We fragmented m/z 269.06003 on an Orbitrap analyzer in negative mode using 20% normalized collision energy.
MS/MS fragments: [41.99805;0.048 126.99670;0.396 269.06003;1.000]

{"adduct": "[M-H]-", "neutral_mass": "270.0674", "candidate_formulas": "C11H14N2O4S (-0.4 ppm), C10H16ClFO5 (+1.0 ppm), C9H8F2N6O2 (-1.4 ppm), C12H15FN2S2 (+4.6 ppm); 17 CHNOPSFCl formulas within 5 ppm", "formula": "C11H14N2O4S", "precursor_ion": "C11H13N2O4S-", "smiles": "O=C(NCC1(C(=O)O)CCOCC1)c1cscn1", "name": "4-{[(1,3-thiazol-4-yl)formamido]methyl}oxane-4-carboxylic acid"}
